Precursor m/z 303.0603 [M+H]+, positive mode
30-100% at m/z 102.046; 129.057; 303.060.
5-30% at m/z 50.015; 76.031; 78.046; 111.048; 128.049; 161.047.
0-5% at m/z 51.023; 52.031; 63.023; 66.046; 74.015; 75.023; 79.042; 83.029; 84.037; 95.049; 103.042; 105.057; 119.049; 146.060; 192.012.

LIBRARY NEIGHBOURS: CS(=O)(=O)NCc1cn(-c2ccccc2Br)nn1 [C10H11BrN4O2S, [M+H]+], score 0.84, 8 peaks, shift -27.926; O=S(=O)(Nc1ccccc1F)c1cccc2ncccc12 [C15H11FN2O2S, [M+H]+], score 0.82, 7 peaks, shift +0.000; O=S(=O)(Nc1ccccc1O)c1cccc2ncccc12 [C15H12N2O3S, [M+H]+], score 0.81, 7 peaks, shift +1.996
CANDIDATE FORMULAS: C7H13ClF2N6OS (+0.7 ppm), C13H5F3N6 (+0.8 ppm), C15H11FN2O2S (+1.6 ppm), C14H16ClFO2S (-4.4 ppm); 29 CHNOPSFCl formulas within 5 ppm
FORMULA: C15H11FN2O2S
FRAGMENTS: 129.057 C9H7N+; 128.049 C9H6N+; 76.031 C6H4+
SMILES: O=S(=O)(Nc1cccc(F)c1)c1ccc2ncccc2c1
INSTRUMENT: Orbitrap ID-X, MSn scans merged into one pseudo-MS2
COLLISION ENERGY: NCE 20/40/45/60 merged
